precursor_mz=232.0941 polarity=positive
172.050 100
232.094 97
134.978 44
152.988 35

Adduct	[M+Na]+
Formula	C11H15NO3
Fragments	172.050 C9H9NaO2+
Smiles	O=C(O)C1C2CCC(C2)N1C(=O)C1CC1
Instrument	Orbitrap ID-X
Collision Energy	NCE 30
